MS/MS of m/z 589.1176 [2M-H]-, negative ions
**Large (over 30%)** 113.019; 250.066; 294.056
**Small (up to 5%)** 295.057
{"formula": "C12H13N3O4S", "smiles": "Cc1noc(C)c1CC(=O)NCc1nc(C(=O)O)cs1", "instrument": "Bruker timsTOF Pro 2", "collision_energy": "20/40/60 eV combined", "ccs": "232.4"}
